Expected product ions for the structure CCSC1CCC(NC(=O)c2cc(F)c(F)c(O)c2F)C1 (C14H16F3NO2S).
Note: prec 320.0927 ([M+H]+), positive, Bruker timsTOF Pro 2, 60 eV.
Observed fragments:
```text
65.0394 | 3,
67.0546 | 12 <C5H7+>,
68.9955 | 8,
75.0047 | 5,
84.0812 | 2 <C5H10N+>,
99.0050 | 4,
119.0113 | 100 <C5H2F3+>,
147.0059 | 43 <C6H2F3O+>,
175.0010 | 75
```
